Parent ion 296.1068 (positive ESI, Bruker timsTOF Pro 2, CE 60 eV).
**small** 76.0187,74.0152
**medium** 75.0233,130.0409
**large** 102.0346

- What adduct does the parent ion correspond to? [M+H]+
- Possible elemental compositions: C21H13NO (-0.6 ppm), C13H17N3O3S (+1.6 ppm), C8H12F3N7O2 (-3.2 ppm), C16H13F4N (+3.8 ppm), C13H17F4NS (-7.7 ppm); 36 CHNOPSFCl formulas within 10 ppm
- What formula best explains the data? C13H17N3O3S
- Precursor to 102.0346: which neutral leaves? C6H14N2O3S
- Total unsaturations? 7
- SMILES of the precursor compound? CCNC(=O)CN(CC)S(=O)(=O)c1cccc(C#N)c1
